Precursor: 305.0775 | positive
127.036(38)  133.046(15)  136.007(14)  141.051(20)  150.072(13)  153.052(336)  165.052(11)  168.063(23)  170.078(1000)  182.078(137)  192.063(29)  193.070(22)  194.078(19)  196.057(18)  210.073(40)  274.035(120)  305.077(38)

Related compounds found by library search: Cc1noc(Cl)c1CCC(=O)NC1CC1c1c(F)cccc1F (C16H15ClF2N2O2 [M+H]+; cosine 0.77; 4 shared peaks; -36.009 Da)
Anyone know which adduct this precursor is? [M+H]+
What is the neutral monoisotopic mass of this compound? 304.0693
Which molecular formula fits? C12H14F2N2O3S
Identify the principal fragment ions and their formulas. 274.035 C11H10F2NO3S+; 210.073 C11H10F2NO+; 182.078 C10H10F2N+; 170.078 C9H10F2N+; 153.052 C9H7F2+
From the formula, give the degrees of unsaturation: 6
Top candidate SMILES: CNS(=O)(=O)CC(=O)NC1CC1c1cccc(F)c1F
Which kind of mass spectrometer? Bruker timsTOF Pro 2
CE: 20 eV
Collision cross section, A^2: 162.2
